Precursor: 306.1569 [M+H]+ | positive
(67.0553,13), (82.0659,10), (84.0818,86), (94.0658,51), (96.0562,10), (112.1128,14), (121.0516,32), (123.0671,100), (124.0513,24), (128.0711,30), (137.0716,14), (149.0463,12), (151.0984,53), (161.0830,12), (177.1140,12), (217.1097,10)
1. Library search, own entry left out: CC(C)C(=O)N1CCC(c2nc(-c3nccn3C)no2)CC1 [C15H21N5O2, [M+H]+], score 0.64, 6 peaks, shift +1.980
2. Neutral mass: 305.1488
3. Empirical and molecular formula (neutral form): C14H19N5O3
4. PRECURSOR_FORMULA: C14H20N5O3+
5. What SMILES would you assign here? CCOC(=O)N1CCCC(c2nc(-c3nc(C)c[nH]3)no2)C1
6. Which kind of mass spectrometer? Bruker timsTOF Pro 2
7. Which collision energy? 40 eV
8. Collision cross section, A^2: 168.0
